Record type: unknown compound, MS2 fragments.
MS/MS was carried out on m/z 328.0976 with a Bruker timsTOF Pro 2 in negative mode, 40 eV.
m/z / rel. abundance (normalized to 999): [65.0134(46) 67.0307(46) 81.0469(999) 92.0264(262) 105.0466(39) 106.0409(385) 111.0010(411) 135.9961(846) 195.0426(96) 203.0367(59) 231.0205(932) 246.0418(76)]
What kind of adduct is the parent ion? [M-H]-. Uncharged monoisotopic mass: 329.1043. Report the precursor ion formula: C16H15ClN5O-. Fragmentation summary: 231.0205 C11H6ClN3O-; 135.9961 C7H3ClN-; 111.0010 C6H4Cl-; 106.0409 C5H4N3-; 81.0469 C4H5N2-. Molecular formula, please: C16H16ClN5O. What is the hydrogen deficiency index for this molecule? 11. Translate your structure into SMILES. c1c(C)n[nH]c1C(=O)NC(c1ccc(Cl)cc1)c1ccn(C)n1.
